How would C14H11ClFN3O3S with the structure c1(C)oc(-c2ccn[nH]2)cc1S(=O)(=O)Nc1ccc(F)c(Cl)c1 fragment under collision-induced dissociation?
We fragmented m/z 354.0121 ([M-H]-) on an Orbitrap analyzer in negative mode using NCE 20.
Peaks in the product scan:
mz 354.0119 intens 100 (C14H10ClFN3O3S-); mz 207.9633 intens 4; mz 144.0015 intens 9 (C6H4ClFN-)
